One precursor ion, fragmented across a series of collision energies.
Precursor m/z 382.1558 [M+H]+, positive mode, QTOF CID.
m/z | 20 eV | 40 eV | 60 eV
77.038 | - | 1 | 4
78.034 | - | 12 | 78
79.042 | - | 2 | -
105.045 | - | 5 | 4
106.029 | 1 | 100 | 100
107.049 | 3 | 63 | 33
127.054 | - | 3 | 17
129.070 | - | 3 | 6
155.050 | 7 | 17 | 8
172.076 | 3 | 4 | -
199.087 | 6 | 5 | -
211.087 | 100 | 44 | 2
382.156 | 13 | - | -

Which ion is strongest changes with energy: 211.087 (C13H11N2O+) at the low end, 106.029 (C6H4NO+) at the high end.
1. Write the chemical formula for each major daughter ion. 211.087 C13H11N2O+, 155.050 C11H7O+, 127.054 C10H7+, 106.029 C6H4NO+, 78.034 C5H4N+
2. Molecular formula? C24H19N3O2
3. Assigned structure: O=C(Nc1ccc(CNC(=O)c2cccc3ccccc23)cc1)c1ccncc1
